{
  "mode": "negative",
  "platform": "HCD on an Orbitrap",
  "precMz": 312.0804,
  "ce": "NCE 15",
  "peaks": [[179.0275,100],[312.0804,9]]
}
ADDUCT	[M-H]-
NEUTRAL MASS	313.0885
CANDIDATE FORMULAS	C13H19ClF3NS (-0.7 ppm), C15H17ClFNO3 (-1.4 ppm), C8H16F5N3O2S (-2.1 ppm), C16H15N3O2S (-2.6 ppm), C9H17F5NO3P (+3.4 ppm); 27 CHNOPSFCl formulas within 5 ppm
FORMULA	C16H15N3O2S
SMILES	COc1ccc2nc(NC(=O)Nc3cccc(C)c3)sc2c1
NAME	1-(6-methoxy-1,3-benzothiazol-2-yl)-3-(3-methylphenyl)urea
